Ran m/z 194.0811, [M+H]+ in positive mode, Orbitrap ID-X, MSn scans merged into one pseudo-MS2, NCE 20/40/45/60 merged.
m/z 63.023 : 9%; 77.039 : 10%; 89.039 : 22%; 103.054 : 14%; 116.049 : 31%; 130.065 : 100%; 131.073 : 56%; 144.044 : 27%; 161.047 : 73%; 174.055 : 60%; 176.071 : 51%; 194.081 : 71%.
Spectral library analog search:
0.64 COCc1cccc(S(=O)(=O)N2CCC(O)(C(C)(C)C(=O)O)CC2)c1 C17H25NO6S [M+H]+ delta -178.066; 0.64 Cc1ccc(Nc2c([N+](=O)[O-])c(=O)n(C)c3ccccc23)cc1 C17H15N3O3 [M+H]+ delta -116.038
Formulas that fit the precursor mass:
C10H11NO3 (-0.4 ppm), C8H13F2NS (+0.8 ppm), C5H12ClN5O (+4.1 ppm)
What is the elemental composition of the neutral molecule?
C10H11NO3
Peak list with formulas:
161.047 C9H7NO2+, 131.073 C9H9N+, 130.065 C9H8N+
In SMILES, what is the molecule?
O=C(O)c1ccnc(C2CCCO2)c1
Give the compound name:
2-(Oxolan-2-yl)pyridine-4-carboxylic acid
